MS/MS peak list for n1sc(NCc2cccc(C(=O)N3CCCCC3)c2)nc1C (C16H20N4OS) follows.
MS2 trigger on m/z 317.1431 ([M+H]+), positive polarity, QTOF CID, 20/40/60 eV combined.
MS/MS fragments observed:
    65.039[5%] <C5H5+>
    91.055[82%] <C7H7+>
    119.050[100%] <C8H7O+>
    149.006[4%]
    163.033[4%]
    202.123[7%] <C13H16NO+>
    232.054[40%] <C11H10N3OS+>
    234.051[3%]
    234.095[2%]
    317.143[86%] <C16H21N4OS+>
